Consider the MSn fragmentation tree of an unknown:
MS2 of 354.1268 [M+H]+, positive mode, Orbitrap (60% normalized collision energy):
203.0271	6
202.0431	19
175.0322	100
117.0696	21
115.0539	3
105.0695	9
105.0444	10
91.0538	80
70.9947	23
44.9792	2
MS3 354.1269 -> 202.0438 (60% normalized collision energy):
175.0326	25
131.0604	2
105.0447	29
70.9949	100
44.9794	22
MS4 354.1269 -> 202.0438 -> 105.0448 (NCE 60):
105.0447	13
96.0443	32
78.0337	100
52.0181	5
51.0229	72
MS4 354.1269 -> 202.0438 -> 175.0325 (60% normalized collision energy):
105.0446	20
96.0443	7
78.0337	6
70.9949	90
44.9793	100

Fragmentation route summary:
C19H20N3O2S+ -(C9H12O2)-> C10H8N3S+ -(CHN)-> C9H7N2S+
formula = C19H19N3O2S
smiles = O=C(Cc1csc(-c2ccccn2)n1)NC(CO)Cc1ccccc1
